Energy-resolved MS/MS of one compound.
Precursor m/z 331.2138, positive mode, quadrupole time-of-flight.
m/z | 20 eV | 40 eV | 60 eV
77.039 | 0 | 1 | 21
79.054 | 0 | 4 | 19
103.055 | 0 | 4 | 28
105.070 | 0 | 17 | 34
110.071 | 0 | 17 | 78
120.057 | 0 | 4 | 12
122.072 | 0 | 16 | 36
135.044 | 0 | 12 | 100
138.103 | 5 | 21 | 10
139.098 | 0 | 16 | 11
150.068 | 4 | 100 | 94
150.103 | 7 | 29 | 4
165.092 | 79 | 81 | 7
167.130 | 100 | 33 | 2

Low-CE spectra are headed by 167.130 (C8H15N4+); high-CE spectra are headed by 135.044 (C8H7O2+).
PRECURSOR_TYPE: [M+H]+
Best-fit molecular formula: C18H26N4O2
Translate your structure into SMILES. COc1ccc(OC)cc1C(C)NCc1nnc(C2CCC2)n1C
